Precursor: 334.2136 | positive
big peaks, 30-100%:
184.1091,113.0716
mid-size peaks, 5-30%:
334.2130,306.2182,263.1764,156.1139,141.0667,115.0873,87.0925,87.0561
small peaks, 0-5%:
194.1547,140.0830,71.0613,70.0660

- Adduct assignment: [M+H]+
- Computed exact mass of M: 333.2052
- What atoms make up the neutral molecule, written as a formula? C18H27N3O3
- Substructures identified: lactam; urea; benzene ring; piperazine
- Give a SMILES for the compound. CC1C(=O)NCCN1C(=O)NCCOc1cccc(C(C)(C)C)c1
- Instrument: Bruker timsTOF Pro 2
- Which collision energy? stepped 20/40/60 eV
- Collision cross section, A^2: 193.0
